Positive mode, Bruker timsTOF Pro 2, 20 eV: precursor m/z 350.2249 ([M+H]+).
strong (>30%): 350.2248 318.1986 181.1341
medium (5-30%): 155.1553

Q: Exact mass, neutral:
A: 349.2166
Q: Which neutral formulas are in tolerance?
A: C11H27N9O4 (-2.8 ppm), C19H28FN3O2 (+3.1 ppm), C9H26F3N9O2 (+4.2 ppm), C16H29F6N (-8.0 ppm); 21 CHNOPSFCl formulas within 10 ppm
Q: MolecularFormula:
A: C19H28FN3O2
Q: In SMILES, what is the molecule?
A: N1(C)CCC2C(CCCN2C(=O)NCC(OC)c2ccc(F)cc2)C1
Q: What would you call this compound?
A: N-[2-(4-fluorophenyl)-2-methoxyethyl]-6-methyl-decahydro-1,6-naphthyridine-1-carboxamide
